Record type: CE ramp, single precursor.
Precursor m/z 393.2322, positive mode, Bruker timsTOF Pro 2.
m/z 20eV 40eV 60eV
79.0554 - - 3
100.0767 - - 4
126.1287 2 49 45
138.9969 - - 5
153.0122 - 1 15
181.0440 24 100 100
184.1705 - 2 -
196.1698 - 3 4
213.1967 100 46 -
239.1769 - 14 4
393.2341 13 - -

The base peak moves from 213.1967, C12H25N2O+, at the lowest energy to 181.0440, C8H9N2OS+, at the highest.
What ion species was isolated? [M+H]+
Propose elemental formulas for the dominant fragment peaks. 239.1769 C13H23N2O2+; 213.1967 C12H25N2O+; 181.0440 C8H9N2OS+; 153.0122 C6H5N2OS+; 126.1287 C8H16N+
Deduce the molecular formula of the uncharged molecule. C20H32N4O2S
Annotated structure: O=C(Nc1nc2c(s1)CCCC2)N1CCC(CCCN2CCOCC2)CC1
